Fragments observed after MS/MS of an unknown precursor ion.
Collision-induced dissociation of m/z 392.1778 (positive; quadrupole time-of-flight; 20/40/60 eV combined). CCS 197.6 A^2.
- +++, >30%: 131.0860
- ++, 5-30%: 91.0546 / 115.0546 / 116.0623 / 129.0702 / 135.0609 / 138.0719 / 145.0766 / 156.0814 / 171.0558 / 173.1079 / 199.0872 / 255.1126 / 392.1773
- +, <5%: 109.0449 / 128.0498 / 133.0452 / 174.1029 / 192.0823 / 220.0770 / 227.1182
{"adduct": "[M+H]+", "formula": "C23H22FN3O2", "smiles": "CN1C(=O)CC(c2nc(C3CCCc4ccccc43)no2)C1c1ccc(F)cc1"}
